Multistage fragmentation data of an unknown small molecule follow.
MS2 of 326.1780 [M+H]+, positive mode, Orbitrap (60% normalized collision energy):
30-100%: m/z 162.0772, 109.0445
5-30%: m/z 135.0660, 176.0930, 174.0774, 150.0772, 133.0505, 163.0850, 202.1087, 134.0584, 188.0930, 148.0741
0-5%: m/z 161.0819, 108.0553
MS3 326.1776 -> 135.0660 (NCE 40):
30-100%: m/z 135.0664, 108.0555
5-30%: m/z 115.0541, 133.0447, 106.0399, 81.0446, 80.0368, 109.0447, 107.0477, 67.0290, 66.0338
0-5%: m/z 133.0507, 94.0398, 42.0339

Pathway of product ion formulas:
C18H21FN5+ -(C12H14FN)-> C6H7N4+
Best-fit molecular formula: C18H20FN5
Identify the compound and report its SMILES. Cn1cnc2c(N3CCC(Cc4ccc(F)cc4)CC3)ncnc21
